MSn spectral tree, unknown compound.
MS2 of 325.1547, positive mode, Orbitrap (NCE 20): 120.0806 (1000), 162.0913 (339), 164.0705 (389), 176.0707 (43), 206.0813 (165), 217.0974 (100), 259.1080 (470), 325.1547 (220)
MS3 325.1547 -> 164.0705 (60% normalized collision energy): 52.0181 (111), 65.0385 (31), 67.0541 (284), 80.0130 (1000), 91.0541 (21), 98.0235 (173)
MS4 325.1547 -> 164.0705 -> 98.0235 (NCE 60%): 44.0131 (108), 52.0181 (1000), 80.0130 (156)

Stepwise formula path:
C19H21N2O3+ -(C10H11NO)-> C9H10NO2+ -(C5H6)-> C4H4NO2+
- PRECURSOR_TYPE: [M+H]+
- Formula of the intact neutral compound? C19H20N2O3
- SMILES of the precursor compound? CC(=O)N(CN1C(=O)C2C3C=CC(C3)C2C1=O)c1ccc(C)cc1
